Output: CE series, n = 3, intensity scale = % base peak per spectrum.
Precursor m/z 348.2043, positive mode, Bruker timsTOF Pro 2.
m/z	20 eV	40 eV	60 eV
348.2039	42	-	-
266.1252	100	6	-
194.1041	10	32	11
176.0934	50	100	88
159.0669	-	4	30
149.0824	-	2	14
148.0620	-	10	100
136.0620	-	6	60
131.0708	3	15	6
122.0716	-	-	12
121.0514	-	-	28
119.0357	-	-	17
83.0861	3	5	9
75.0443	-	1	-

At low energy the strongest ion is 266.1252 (C11H16N5O3+), but at high energy 148.0620 (C6H6N5+) outgrows it.
By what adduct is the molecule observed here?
[M+H]+
Which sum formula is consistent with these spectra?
C17H25N5O3
Report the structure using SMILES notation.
CC(OC1CCCCC1)C(=O)OCCCn1cnc2c(N)ncnc21
